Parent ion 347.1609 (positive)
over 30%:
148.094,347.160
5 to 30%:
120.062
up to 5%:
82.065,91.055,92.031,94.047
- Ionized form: [M+H]+
- Based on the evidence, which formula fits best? C16H24F2N2O2S
- Canonical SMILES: CC(C)c1ccccc1S(=O)(=O)NC1CCN(CC(F)F)CC1
- Instrument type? Bruker timsTOF Pro 2
- Energy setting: stepped 20/40/60 eV
- Collision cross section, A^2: 176.2
